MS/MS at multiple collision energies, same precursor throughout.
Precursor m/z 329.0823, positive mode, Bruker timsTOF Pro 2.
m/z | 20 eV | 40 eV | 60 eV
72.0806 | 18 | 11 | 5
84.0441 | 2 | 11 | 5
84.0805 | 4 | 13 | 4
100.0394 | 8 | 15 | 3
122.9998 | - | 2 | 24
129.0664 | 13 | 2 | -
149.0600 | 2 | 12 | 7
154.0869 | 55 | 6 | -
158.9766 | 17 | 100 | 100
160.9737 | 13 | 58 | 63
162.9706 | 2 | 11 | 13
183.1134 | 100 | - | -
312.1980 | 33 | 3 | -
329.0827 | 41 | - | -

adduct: [M+H]+
fragments: 183.1134 C9H15N2O2+; 154.0869 C8H12NO2+; 149.0600 C9H9O2+; 129.0664 C5H9N2O2+; 100.0394 C4H6NO2+; 84.0805 C5H10N+; 84.0441 C4H6NO+; 72.0806 C4H10N+
formula: C15H18Cl2N2O2
smiles: CC(C)(CNC(=O)C1CNC(=O)C1)c1c(Cl)cccc1Cl
name: N-[2-(2,6-dichlorophenyl)-2-methylpropyl]-5-oxopyrrolidine-3-carboxamide
